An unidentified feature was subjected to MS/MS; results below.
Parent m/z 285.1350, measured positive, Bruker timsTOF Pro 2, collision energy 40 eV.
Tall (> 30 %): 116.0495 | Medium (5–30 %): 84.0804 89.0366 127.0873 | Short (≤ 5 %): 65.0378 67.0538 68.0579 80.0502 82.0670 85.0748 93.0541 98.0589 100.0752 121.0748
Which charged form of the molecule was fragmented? [M+H-CH3OH]+. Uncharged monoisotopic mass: 316.1535. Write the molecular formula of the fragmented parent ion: C15H17N4O2+. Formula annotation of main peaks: 127.0873 C6H11N2O+, 116.0495 C8H6N+, 89.0366 C7H5+, 84.0804 C5H10N+. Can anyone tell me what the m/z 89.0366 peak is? C7H5+. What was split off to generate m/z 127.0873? C9H6N2O. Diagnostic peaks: 84.0804 = tetrahydropyridinium (piperidine type). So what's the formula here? C16H20N4O3. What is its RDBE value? 9. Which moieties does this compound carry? methoxy; nitrile; urea; carbamate; benzene ring; piperidine. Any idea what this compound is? methyl 3-({[(4-cyanophenyl)methyl]carbamoyl}amino)piperidine-1-carboxylate. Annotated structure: COC(=O)N1CCCC(NC(=O)NCc2ccc(C#N)cc2)C1.
